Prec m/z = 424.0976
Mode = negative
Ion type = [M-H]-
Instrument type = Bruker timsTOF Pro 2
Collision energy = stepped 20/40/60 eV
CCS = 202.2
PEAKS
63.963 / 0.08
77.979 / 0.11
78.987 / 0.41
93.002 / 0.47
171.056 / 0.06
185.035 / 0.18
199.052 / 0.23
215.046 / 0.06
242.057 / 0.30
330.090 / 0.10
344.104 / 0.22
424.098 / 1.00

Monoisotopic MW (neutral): 425.1045
What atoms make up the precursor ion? C21H18N3O5S-
For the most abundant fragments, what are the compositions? 344.104 C20H14N3O3-, 330.090 C19H12N3O3-, 242.057 C12H8N3O3-, 199.052 C11H7N2O2-, 185.035 C10H5N2O2-, 93.002 C2H5O2S-, 78.987 CH3O2S-, 77.979 CH2O2S-
Identify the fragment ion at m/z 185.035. C10H5N2O2-
Seeing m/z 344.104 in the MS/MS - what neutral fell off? CH4O2S
Formula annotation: C21H19N3O5S
Degrees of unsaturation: 14
Functional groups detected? amide; benzene ring; furan; pyrimidine
Structure, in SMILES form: CS(=O)(=O)CC(NC(=O)Cn1cnc2c(oc3ccccc32)c1=O)c1ccccc1
